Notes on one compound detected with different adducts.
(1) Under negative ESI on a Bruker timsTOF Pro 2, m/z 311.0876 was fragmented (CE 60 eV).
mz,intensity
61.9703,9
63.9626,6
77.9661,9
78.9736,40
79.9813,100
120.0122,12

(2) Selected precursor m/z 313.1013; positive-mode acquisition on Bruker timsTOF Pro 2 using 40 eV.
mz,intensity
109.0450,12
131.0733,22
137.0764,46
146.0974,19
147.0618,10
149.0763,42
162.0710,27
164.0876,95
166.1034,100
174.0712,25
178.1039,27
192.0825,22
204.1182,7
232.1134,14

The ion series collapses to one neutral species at 312.0949 from 311.0876 as [M-H]-; 312.0940 from 313.1013 as [M+H]+.
Question: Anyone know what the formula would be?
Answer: C14H17FN2O3S
Question: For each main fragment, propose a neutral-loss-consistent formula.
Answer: from the [M+H]+ precursor, 166.1034 C10H13FN+, 164.0876 C10H11FN+, 162.0710 C10H9FN+, 149.0763 C10H10F+, 137.0764 C9H10F+
Question: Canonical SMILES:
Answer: C1CN(C(=O)C2(S(N)(=O)=O)CC2)Cc2c(C)cc(F)cc21
